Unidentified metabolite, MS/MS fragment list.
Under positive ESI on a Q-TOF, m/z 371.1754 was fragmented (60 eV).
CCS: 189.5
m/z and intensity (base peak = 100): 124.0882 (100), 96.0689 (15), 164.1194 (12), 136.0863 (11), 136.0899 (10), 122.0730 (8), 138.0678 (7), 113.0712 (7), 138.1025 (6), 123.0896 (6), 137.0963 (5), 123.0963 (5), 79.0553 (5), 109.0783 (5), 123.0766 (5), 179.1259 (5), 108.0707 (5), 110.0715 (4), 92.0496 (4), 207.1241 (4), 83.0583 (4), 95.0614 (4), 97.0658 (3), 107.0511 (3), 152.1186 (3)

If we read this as [M+H]+, the neutral should be 371.1754 - 1.0073 = 370.1681 Da.
Note: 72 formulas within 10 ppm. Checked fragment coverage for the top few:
C16H26N4O4S +1.7 ppm, 96%
C11H21F3N8O3 -2.0 ppm, 93%
C12H25F2N6O3P -3.4 ppm, 93%
C10H27N8O3PS +4.5 ppm, 95%
C14H23FN8OS -5.0 ppm, 94%
C16H26N4O4S accounts for the largest share of fragment intensity and is selected (+1.7 ppm, RDBE 6).
Working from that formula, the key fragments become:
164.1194 C9H14N3+, loss of C7H13NO4S
138.1025 C7H12N3+, loss of C9H15NO4S
138.0678 C6H8N3O+, loss of C10H19NO3S
136.0863 C7H10N3+, loss of C9H17NO4S
124.0882 C6H10N3+, loss of C10H17NO4S
113.0712 C5H9N2O+, loss of C11H18N2O3S
96.0689 C5H8N2+, loss of C11H19N2O4S
Here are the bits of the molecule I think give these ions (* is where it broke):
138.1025 *CCN(*)c1cc(C)nn1C
138.0678 *C(=O)N(*)c1cc(C)nn1C
136.0863 *CCN(*)c1cc(C)nn1C
124.0882 *CN(*)c1cc(C)nn1C
Annotation: Cc1cc(N2CCCC(NS(=O)(=O)CCC3CCCO3)C2=O)n(C)n1, C16H26N4O4S
